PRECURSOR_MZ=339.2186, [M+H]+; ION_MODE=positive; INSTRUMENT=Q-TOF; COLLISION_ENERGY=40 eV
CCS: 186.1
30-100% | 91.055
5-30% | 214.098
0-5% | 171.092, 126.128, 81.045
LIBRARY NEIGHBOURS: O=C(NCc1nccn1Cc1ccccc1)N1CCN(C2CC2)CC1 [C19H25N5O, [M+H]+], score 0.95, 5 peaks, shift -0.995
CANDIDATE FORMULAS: C20H26N4O (+2.0 ppm), C16H31FO6 (+2.5 ppm), C17H36ClO2P (-8.3 ppm); 25 CHNOPSFCl formulas within 10 ppm
FORMULA: C20H26N4O
FRAGMENTS: 214.098 C12H12N3O+; 126.128 C8H16N+; 91.055 C7H7+; 81.045 C4H5N2+
DIAGNOSTIC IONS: 91.055 = benzyl/tropylium
RDBE: 10
GROUPS: urea, benzene ring, imidazole
SMILES: c1cccc(Cn2ccnc2CNC(=O)N(C2CCCC2)C2CC2)c1
NAME: 3-[(1-benzyl-1H-imidazol-2-yl)methyl]-1-cyclopentyl-1-cyclopropylurea
